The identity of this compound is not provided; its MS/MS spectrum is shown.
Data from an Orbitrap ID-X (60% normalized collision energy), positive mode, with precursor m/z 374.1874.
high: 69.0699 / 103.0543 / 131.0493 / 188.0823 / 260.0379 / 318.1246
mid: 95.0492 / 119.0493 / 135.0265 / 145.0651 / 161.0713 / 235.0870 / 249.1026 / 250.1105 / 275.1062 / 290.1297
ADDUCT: [M+H]+
NEUTRAL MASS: 373.1790
PRECURSOR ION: C23H24N3O2+
FRAGMENTS: 318.1246 C19H16N3O2+; 290.1297 C18H16N3O+; 131.0493 C9H7O+; 103.0543 C8H7+; 69.0699 C5H9+
FORMULA: C23H23N3O2
RDBE: 14
GROUPS: methoxy, nitrile, benzene ring, pyrazole
SMILES: O1c2ccc(-c3cc(CC#N)n(-c4ccc(OC)cc4)n3)cc2CCC1(C)C
